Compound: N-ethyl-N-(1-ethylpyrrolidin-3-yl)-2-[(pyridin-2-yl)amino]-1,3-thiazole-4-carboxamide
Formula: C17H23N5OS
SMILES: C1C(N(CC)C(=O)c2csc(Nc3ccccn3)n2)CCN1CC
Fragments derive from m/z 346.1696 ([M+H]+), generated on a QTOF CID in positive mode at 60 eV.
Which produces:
strong (>30%): 78.0341 105.0452 176.0284
medium (5-30%): 70.0655 98.0969 108.0812 136.0094
CCS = 186.5
